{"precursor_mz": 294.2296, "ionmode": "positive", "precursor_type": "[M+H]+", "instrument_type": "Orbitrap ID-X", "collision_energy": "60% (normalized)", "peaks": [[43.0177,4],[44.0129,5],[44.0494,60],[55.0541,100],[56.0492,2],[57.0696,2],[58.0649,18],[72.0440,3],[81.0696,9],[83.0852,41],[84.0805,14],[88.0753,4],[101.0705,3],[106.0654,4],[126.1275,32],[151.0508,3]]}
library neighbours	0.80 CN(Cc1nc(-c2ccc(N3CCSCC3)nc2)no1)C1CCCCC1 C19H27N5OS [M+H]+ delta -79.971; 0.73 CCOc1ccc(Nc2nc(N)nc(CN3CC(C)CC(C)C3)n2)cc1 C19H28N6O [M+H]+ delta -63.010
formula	C15H27N5O
smiles	CCN(C(=O)Cn1nnnc1C(C)(C)C)C1CCCCC1
